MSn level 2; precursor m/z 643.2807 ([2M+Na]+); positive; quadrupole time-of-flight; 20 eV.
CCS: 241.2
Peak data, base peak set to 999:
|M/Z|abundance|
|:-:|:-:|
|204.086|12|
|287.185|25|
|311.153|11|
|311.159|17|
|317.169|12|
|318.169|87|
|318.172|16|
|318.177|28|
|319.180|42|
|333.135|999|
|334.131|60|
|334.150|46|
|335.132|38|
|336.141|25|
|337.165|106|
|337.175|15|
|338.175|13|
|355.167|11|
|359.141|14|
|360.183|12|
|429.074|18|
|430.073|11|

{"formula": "C14H22N4O2S", "fragments": "333.135 C14H22N4NaO2S+"}
